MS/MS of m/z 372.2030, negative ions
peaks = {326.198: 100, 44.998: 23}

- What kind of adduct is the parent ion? [M+HCOO]-
- Molecular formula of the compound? C18H25N5O
- Determine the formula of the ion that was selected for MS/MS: C19H26N5O3-
- Top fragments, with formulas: 326.198 C18H24N5O-
- Proposed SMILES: O=C(CCCc1ccccc1)NCc1nnnn1C1CCCCC1
- MS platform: Orbitrap ID-X
- Collision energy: NCE 15
